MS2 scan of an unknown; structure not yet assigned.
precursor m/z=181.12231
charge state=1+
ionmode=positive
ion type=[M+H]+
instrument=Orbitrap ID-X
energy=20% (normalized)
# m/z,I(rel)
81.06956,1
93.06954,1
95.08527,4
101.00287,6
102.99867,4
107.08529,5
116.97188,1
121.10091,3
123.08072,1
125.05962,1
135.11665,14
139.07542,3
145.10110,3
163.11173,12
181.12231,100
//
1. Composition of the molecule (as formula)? C11H16O2
2. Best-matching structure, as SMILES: C12(C)CCCC(C)(C)C1=CC(=O)O2
3. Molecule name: Dihydroactinidiolide
4. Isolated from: Nicotiana tabacum, Vitis vinifera, Centipeda minima and others
